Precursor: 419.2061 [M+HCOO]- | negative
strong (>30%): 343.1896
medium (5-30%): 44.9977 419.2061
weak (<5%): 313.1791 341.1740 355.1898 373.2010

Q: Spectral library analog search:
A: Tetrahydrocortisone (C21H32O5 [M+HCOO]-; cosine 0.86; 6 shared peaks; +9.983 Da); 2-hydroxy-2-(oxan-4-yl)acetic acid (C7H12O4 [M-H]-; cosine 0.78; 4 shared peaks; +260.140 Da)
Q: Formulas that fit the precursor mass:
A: C17H31ClN4O3 (-1.5 ppm), C20H32F2O2S (-3.2 ppm), C22H30O5 (-3.8 ppm), C13H32FN4O5P (-4.1 ppm); 26 CHNOPSFCl formulas within 5 ppm
Q: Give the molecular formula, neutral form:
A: C22H30O5
Q: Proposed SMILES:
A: CC1CC2C(C(O)CC3(C)C2CCC3(O)C(=O)CO)C2(C)C=CC(=O)C=C12
Q: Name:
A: methylprednisolone
Q: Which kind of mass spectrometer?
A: Orbitrap ID-X
Q: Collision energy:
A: 20% (normalized)
